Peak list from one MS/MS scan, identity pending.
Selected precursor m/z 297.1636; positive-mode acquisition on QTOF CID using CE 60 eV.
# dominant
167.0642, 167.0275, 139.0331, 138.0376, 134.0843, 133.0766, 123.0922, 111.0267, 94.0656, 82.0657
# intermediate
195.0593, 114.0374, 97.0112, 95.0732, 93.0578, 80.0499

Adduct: [M+H]+
Formula: C15H24N2O2S
Smiles: C(C)OC(=O)c1csc(C2CCN(C(C)CC)CC2)n1
